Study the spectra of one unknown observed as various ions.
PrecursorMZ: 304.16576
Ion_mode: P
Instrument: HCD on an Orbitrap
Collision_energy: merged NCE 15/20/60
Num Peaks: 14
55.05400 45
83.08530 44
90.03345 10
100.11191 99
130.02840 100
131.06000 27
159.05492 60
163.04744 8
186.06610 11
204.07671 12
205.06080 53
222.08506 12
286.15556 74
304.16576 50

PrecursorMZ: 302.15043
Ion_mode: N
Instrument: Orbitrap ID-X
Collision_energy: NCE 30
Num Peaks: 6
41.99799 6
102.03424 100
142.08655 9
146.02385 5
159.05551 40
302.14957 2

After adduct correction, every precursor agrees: 303.1585 from 304.16576 as [M+H]+; 303.1577 from 302.15043 as [M-H]-.
formula: C16H21N3O3
fragments: from the [M-H]- precursor, 159.05551 C9H7N2O-; 142.08655 C7H12NO2-; 41.99799 CNO-
smiles: O=C(NC(CO)C(C)CC)c1nn(C)c(=O)c2ccccc12
